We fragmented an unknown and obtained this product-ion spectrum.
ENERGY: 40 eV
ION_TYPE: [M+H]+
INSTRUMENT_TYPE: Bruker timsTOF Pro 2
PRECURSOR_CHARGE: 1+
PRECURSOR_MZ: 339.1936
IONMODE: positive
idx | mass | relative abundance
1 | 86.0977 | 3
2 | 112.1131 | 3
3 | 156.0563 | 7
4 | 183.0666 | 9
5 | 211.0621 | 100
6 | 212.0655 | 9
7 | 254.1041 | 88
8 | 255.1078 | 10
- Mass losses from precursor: C5H11N (piperidine) to 254.1041
- Elemental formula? C18H22N6O
- Any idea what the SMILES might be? N#Cc1cnn(-c2ccc(C(=O)NCCN3CCCCC3)cc2)c1N
